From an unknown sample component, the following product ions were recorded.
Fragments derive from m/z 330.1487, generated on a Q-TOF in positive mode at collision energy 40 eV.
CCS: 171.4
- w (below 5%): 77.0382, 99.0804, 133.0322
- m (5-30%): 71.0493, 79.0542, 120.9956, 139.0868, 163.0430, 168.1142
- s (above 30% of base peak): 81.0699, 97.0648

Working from [M+H]+: M = 330.1487 - 1.0073 = 329.1414 Da.
formula_candidates=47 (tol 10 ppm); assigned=C14H23N3O4S; error=+1.5 ppm; rdbe=5
Working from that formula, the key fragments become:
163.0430 C6H11O3S+, loss of C8H13N3O
120.9956 C3H5O3S+, loss of C11H19N3O
97.0648 C6H9O+, loss of C8H15N3O3S
81.0699 C6H9+, loss of C8H15N3O4S
79.0542 C6H7+, loss of C8H17N3O4S
Which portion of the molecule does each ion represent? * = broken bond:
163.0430 *S(=O)(=O)CCC1CCCO1
97.0648 *CCC1CCCO1
The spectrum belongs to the C14H23N3O4S compound Cc1noc(C2CCCN(S(=O)(=O)CCC3CCCO3)C2)n1.
Remember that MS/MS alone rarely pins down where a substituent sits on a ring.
